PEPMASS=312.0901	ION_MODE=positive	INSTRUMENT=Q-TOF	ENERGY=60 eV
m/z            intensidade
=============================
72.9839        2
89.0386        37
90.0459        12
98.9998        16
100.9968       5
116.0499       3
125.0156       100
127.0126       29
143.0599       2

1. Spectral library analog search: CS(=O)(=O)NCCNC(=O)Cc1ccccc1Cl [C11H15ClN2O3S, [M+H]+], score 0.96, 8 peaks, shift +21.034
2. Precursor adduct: [M+H]+
3. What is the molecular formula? C17H14ClN3O
4. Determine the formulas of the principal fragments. 125.0156 C7H6Cl+; 90.0459 C7H6+; 89.0386 C7H5+
5. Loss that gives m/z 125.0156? C10H9N3O
6. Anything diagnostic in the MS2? 125.0156 = chlorobenzyl
7. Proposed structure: c1c(C(=O)NCc2ccc(Cl)cc2)cccc1-n1cccn1
